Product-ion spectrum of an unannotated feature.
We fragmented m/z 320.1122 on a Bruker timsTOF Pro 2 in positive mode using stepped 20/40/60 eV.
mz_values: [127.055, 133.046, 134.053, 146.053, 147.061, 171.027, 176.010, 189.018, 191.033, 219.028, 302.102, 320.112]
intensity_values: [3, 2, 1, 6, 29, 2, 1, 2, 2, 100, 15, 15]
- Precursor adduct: [M+H]+
- Neutral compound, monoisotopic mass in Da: 319.1042
- Give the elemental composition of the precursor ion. C17H19FNO2S+
- Peak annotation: 302.102 C17H17FNOS+, 219.028 C12H8FOS+
- Suggest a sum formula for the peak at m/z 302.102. C17H17FNOS+
- So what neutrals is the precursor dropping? H2O (water) to 302.102
- Formula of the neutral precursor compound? C17H18FNO2S
- Degree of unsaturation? 9
- Predicted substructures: amide, alcohol, benzene ring, pyrrolidine, thiophene, aryl fluoride
- Molecular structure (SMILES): Cc1sc(C(=O)N2CCC(C)(O)C2)cc1-c1ccc(F)cc1
